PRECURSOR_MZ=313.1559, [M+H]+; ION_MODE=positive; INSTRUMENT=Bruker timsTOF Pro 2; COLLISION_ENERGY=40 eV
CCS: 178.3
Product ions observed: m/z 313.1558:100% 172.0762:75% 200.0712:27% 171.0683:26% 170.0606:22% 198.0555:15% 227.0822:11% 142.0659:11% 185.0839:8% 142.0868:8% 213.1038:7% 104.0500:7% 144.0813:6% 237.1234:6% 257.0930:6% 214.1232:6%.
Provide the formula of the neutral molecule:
C18H20N2O3
Any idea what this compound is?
2,2-dimethyl-4-(2-phenoxypyridine-4-carbonyl)morpholine
Predicted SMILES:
CC1(C)CN(C(=O)c2ccnc(Oc3ccccc3)c2)CCO1
